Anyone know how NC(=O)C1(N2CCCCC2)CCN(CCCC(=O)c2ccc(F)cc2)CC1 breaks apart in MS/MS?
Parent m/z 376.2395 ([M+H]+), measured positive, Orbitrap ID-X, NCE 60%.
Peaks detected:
strong (>30%): 98.0597 [C5H8NO+] 123.0239 [C7H4FO+] 165.0710 [C10H10FO+]
medium (5-30%): 55.0540 [C4H7+]
weak (<5%): 44.0129 [CH2NO+] 44.0493 [C2H6N+] 70.0648 [C4H8N+] 138.1276 [C9H16N+]
